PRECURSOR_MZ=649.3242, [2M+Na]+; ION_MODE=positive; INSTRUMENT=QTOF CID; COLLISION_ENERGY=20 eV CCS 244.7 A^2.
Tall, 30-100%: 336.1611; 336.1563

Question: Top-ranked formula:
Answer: C19H23NO3
Question: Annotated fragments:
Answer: 336.1563 C19H23NNaO3+
Question: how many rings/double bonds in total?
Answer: 9
